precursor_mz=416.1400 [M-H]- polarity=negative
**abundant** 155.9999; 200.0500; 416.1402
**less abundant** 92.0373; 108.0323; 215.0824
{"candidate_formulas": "C19H23N5O4S (+0.5 ppm), C21H24ClF4NO (-2.3 ppm), C26H24ClNO2 (-5.5 ppm), C14H26ClF6N3S (+7.8 ppm); 157 CHNOPSFCl formulas within 10 ppm", "formula": "C19H23N5O4S", "name": "N-[5-(dimethylsulfamoyl)pyridin-2-yl]-5-oxo-7-phenyl-1,4-diazepane-1-carboxamide", "smiles": "CN(C)S(=O)(=O)c1ccc(NC(=O)N2CCNC(=O)CC2c2ccccc2)nc1", "instrument": "Bruker timsTOF Pro 2", "collision_energy": "20/40/60 eV combined", "ccs": "205.4"}
